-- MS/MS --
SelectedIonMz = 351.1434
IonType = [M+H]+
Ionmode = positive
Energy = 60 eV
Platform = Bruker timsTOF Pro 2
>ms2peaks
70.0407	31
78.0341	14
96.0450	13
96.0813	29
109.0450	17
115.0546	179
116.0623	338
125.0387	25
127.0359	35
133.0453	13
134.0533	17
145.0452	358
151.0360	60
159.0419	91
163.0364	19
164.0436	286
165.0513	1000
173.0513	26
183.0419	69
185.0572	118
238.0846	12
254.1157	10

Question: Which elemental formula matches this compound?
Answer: C17H17F3N4O
Question: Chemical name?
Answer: 1-(1-{1-[4-(trifluoromethyl)phenyl]cyclopropanecarbonyl}pyrrolidin-3-yl)-1H-1,2,4-triazole
Question: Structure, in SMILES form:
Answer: n1(C2CCN(C(=O)C3(c4ccc(C(F)(F)F)cc4)CC3)C2)cncn1
